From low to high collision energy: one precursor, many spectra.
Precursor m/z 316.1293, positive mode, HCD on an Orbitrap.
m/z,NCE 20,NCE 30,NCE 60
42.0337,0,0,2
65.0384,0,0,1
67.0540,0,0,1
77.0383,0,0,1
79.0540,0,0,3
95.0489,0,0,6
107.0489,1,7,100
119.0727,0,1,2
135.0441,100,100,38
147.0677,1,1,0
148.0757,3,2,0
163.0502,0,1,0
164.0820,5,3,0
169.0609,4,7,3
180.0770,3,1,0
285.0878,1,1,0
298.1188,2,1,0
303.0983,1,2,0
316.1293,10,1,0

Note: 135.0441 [C8H7O2+] is the top peak at low CE, replaced by 107.0489 [C7H7O+] once the energy is high.
Adduct	[M+H]+
Formula	C16H17N3O4
Smiles	c1(C(=O)O)ccc(CN(C)C(=O)c2c(C)c(C)n[nH]c2=O)cc1
